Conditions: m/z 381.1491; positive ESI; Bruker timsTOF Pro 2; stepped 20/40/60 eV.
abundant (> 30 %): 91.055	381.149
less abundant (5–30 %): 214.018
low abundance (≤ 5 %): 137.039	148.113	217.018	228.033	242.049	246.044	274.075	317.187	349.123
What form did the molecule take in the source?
[M+H]+
Give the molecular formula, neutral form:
C18H24N2O5S
Suggested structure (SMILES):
COC(=O)c1c(C)oc(C)c1S(=O)(=O)N(CCCN)Cc1ccccc1
Which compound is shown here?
methyl 4-[(3-aminopropyl)(benzyl)sulfamoyl]-2,5-dimethylfuran-3-carboxylate
